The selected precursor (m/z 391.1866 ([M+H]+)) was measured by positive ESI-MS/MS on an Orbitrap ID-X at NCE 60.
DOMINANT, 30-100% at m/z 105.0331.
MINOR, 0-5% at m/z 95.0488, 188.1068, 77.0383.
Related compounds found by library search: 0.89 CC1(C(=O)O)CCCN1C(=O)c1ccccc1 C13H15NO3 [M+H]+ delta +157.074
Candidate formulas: C17H30ClF3O4 (+2.2 ppm), C21H22N6O2 (-2.8 ppm), C21H24F6 (+2.8 ppm), C17H33ClF2O3S (-3.5 ppm), C14H27F4N4O2P (-3.7 ppm); 51 CHNOPSFCl formulas within 5 ppm
Proposed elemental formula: C21H22N6O2
What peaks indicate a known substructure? 105.0331 = benzoyl
What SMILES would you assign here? O=C(NCc1nnnn1-c1ccccc1)C1CCCCN1C(=O)c1ccccc1
